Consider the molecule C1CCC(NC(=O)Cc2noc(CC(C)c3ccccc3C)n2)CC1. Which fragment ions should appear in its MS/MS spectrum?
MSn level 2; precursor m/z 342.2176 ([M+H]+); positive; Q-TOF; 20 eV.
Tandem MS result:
<5% | 100.0512,142.0618,217.1343,224.1402
5-30% | 119.0861,242.1296,243.1142
>30% | 260.1402,342.2184
Ion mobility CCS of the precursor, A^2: 186.2
